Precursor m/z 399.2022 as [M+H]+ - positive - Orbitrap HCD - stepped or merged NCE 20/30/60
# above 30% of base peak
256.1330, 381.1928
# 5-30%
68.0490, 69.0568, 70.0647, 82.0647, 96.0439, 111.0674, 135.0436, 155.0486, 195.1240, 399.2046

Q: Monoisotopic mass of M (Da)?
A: 398.1954
Q: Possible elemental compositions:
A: C21H26N4O4 (-1.2 ppm), C13H28ClFN8O3 (-1.9 ppm), C22H22N8 (-4.6 ppm), C10H27F4N8O2P (+4.7 ppm); 44 CHNOPSFCl formulas within 5 ppm
Q: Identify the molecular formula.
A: C21H26N4O4
Q: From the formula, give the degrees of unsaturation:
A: 11
Q: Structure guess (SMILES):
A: CC(=O)Nc1cnn(C2CCN(C(=O)COc3cccc4c3OC(C)(C)C4)C2)c1
